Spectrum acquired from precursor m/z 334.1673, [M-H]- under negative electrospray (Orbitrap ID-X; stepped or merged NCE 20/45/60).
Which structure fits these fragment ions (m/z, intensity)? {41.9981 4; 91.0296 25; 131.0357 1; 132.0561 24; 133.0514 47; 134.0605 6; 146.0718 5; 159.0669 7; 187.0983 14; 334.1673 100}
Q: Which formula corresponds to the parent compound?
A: C19H21N5O
Q: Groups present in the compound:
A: amide; benzene ring; piperidine
Q: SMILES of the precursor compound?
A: C1CN(C(=O)c2ccc(C)cc2)CCC1Nc1ncnn2cccc12
